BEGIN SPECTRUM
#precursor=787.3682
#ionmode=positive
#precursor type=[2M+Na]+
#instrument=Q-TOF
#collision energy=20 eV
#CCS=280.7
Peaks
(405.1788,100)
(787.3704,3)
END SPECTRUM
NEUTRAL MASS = 382.1893
FORMULA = C22H26N2O4
